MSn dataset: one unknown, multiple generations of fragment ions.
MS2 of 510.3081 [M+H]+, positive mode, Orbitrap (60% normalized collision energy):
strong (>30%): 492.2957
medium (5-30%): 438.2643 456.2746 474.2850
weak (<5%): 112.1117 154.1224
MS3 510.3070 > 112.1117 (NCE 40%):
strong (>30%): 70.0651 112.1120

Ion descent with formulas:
C27H44NO8+ -(C20H30O8)-> C7H14N+
1. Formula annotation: C27H43NO8
2. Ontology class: Lipids and lipid-like molecules > Steroids and steroid derivatives > Steroidal alkaloids
3. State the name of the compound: Germine
4. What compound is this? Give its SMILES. CC1CCC2N(C1)CC1C(C(O)C(O)C3(O)C1CC14OC5(O)C(O)CCC1(C)C5CC(O)C34)C2(C)O
5. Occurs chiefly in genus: Veratrum
